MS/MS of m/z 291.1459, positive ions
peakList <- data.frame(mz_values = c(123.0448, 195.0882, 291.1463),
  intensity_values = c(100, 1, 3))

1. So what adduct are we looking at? [M+H]+
2. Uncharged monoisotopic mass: 290.1379
3. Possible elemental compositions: C14H18N4O3 (+2.5 ppm), C9H18F4N4O2 (+7.0 ppm), C14H21ClF2N2 (+8.6 ppm); 19 CHNOPSFCl formulas within 10 ppm
4. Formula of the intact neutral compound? C14H18N4O3
5. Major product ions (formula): 123.0448 C7H7O2+
6. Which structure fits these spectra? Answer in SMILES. Cc1coc(C)c1C(=O)N1CCC(O)(Cn2ccnn2)C1
7. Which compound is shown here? 1-(2,4-dimethylfuran-3-carbonyl)-3-[(1H-1,2,3-triazol-1-yl)methyl]pyrrolidin-3-ol
8. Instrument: Bruker timsTOF Pro 2
9. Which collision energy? 20/40/60 eV combined
10. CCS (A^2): 163.5
